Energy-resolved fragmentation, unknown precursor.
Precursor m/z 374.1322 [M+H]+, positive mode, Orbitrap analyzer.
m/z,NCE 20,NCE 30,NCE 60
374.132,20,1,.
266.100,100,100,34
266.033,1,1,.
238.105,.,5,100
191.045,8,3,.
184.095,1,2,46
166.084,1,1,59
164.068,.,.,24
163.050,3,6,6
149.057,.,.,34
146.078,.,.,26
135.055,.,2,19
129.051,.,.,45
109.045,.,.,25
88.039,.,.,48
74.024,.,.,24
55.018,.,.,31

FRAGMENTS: 238.105 C10H15F3NO2+; 184.095 C7H13F3NO+; 166.084 C7H11F3N+; 164.068 C7H9F3N+; 149.057 C7H8F3+; 146.078 C7H10F2N+; 135.055 C7H7N2O+; 129.051 C7H7F2+
FORMULA: C16H18F3N3O4
SMILES: O=C(CCc1nc(-c2ccoc2)no1)N1CCCC(O)(C(F)(F)F)CC1
